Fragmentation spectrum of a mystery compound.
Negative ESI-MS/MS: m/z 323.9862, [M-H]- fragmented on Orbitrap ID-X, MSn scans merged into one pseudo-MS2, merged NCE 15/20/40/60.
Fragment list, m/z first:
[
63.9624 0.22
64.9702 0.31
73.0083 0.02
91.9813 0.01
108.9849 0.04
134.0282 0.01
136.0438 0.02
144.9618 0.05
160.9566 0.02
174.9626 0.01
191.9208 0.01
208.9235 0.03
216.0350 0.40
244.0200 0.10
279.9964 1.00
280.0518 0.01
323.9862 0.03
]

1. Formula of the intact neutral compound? C11H13Cl2NO4S
2. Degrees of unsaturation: 5
3. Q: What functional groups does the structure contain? carboxylic acid; sulfonamide; benzene ring; aryl chloride
4. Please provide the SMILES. CC(C)CNS(=O)(=O)c1cc(C(=O)O)c(Cl)cc1Cl
5. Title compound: 2,4-Dichloro-5-isobutylsulfamoyl-benzoic acid
